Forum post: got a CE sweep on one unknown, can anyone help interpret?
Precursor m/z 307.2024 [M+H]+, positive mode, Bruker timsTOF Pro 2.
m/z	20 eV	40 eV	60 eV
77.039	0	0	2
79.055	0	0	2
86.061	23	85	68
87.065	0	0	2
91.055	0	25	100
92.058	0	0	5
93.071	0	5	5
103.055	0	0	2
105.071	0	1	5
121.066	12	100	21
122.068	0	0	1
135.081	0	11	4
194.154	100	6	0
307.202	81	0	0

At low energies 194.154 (C12H20NO+) dominates the spectrum; 91.055 (C7H7+) does so at high energies.
Neutral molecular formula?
C17H26N2O3
Canonical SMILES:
C1COCC(C(=O)NCC(C)(C)Cc2ccccc2OC)N1
